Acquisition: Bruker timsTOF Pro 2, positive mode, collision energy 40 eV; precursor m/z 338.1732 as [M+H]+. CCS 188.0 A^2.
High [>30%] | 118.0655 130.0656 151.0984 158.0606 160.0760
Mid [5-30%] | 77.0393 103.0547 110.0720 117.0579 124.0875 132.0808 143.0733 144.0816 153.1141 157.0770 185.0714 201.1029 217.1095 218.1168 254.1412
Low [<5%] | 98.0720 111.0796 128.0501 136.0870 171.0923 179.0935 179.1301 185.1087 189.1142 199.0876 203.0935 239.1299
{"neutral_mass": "337.1651", "precursor_ion": "C17H20N7O+", "fragments": "151.0984 C7H11N4+, 124.0875 C6H10N3+, 110.0720 C5H8N3+", "diagnostic_ions": "77.0393 = phenyl", "formula": "C17H19N7O", "rdbe": "12", "groups": "amide, benzene ring", "smiles": "CCc1nnc2n1CCN(C(=O)c1nnn(-c3ccccc3)c1C)C2", "name": "4-{3-ethyl-5H,6H,7H,8H-[1,2,4]triazolo[4,3-a]pyrazine-7-carbonyl}-5-methyl-1-phenyl-1H-1,2,3-triazole"}
